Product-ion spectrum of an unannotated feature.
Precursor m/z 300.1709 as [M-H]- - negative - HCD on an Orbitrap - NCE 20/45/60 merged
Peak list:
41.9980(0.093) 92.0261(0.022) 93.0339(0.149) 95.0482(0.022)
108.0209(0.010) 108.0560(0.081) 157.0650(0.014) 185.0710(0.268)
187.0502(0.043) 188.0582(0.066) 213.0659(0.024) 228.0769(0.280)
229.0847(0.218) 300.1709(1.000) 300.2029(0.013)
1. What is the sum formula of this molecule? C17H23N3O2
2. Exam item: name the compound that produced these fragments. N-(1,3-dimethyl-1H-pyrazol-5-yl)-4-(pentyloxy)benzamide
3. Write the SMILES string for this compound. CCCCCOc1ccc(C(=O)Nc2cc(C)nn2C)cc1
